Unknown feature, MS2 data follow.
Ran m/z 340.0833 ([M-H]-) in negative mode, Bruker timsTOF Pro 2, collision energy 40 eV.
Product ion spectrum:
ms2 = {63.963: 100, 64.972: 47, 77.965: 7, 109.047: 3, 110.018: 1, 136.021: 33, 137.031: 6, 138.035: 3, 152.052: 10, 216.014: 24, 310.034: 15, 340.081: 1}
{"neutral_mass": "341.0897", "formula": "C16H17F2NO3S", "rdbe": "8", "smiles": "COc1ccc(C(C)NS(=O)(=O)Cc2ccc(F)cc2)cc1F"}
